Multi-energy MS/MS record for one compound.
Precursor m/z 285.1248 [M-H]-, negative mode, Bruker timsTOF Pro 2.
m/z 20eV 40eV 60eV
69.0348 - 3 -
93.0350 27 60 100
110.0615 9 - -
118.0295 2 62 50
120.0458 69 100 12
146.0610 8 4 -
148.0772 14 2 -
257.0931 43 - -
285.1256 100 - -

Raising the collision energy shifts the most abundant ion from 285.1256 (C16H17N2O3-) to 93.0350 (C6H5O-).
fragments: 257.0931 C14H13N2O3-; 148.0772 C9H10NO-; 120.0458 C7H6NO-; 118.0295 C7H4NO-; 93.0350 C6H5O-
formula: C16H18N2O3
smiles: c1ccc2c(c1)C(NC(=O)Cc1c(C)noc1C)CCO2
